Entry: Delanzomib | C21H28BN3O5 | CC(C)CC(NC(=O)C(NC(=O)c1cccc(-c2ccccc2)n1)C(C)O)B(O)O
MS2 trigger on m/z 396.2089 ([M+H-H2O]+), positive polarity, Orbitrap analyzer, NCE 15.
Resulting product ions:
42.0209[2] 264.1136[29] 352.1838[3] 360.1879[4] 378.1991[100]
